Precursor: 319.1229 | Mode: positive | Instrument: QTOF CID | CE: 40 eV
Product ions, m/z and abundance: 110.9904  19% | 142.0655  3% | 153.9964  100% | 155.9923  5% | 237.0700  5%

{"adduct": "[M+H]+", "precursor_ion": "C15H19N4O2S+", "fragments": "237.0700 C11H13N2O2S+, 153.9964 C6H4NO2S+, 110.9904 C5H3OS+", "formula": "C15H18N4O2S", "smiles": "Cc1cnn(C2CCCN(C(=O)c3ccc(C(N)=O)s3)C2)c1", "name": "5-[3-(4-methyl-1H-pyrazol-1-yl)piperidine-1-carbonyl]thiophene-2-carboxamide"}
